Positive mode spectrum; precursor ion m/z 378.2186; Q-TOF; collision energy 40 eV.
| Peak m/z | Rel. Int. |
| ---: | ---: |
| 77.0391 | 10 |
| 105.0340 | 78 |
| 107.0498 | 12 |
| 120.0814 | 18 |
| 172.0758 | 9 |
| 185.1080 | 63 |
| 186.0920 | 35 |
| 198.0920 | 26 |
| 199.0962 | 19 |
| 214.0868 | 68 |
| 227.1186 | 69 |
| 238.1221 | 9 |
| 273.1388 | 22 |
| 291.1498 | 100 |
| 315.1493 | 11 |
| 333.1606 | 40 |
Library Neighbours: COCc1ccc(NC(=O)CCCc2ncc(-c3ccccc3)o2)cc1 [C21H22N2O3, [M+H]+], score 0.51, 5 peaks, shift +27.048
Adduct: [M+H]+
Neutral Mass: 377.2103
Formula: C23H27N3O2
Fragments: 291.1498 C19H19N2O+; 227.1186 C14H15N2O+; 214.0868 C13H12NO2+
Groups: amide, tertiary amine, benzene ring
Smiles: Cc1cc(CN(C)C)cc(NC(=O)CCCc2ncc(-c3ccccc3)o2)c1
